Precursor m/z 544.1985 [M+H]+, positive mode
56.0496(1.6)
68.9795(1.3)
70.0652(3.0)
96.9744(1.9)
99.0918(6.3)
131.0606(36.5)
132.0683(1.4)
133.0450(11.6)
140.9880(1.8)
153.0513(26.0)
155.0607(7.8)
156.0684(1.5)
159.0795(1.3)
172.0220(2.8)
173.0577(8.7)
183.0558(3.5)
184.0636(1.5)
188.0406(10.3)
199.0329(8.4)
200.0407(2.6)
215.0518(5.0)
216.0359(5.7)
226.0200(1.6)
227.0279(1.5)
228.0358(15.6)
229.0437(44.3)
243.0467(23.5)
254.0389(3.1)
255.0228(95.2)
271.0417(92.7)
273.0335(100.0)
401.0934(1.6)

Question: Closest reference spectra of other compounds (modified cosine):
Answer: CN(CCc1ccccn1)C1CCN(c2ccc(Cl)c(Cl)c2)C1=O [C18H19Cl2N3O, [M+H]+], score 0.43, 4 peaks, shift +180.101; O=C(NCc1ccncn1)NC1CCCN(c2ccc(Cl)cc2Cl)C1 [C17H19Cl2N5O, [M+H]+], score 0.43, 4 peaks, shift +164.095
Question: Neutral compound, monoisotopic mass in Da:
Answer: 543.1916
Question: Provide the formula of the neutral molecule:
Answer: C27H28F3N5O2S
Question: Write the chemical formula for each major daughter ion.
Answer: 255.0228 C13H7N2O2S+, 173.0577 C9H8F3+, 155.0607 C10H7N2+, 153.0513 C9H7F2+, 133.0450 C9H6F+, 131.0606 C8H7N2+, 99.0918 C5H11N2+
Question: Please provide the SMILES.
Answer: CC(Oc1cc(-n2cnc3ccc(CN4CCN(C)CC4)cc32)sc1C(N)=O)c1ccccc1C(F)(F)F
Question: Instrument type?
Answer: Orbitrap ID-X
Question: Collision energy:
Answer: NCE 60%
